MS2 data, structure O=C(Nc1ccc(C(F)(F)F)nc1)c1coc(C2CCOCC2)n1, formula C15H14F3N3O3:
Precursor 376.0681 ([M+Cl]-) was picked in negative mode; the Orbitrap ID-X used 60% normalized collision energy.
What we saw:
199.0355, 100
41.9981, 86 [CNO-]
187.0117, 69
152.0710, 54 [C8H10NO2-]
200.0433, 41
161.0326, 41 [C6H4F3N2-]
86.0242, 41
134.0064, 35
283.0934, 26
135.0096, 25
44.9977, 24
312.0960, 20 [C14H13F3N3O2-]
